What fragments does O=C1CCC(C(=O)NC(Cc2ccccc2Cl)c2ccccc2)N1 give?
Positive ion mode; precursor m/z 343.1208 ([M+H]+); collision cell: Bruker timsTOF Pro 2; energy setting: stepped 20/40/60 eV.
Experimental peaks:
strong (>30%): 179.0864 180.0939 215.0633
medium (5-30%): 84.0457 103.0552 129.0669 137.0163 165.0709 178.0787
weak (<5%): 101.0397 102.0474
CCS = 176.5
